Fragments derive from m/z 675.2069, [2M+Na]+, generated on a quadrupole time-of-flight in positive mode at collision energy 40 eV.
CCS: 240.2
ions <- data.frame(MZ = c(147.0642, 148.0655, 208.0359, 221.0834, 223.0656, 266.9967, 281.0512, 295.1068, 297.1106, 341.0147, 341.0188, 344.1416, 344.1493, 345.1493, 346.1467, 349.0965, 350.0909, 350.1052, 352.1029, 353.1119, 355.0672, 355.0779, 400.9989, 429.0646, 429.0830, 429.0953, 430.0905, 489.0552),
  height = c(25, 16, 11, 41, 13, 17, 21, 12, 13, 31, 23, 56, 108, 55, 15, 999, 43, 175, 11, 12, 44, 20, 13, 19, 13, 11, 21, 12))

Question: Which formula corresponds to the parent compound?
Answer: C15H16F2N2O4
Question: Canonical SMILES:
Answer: C(Oc1ccc(F)c(F)c1)C(O)CNC(=O)Cc1cc(C)on1
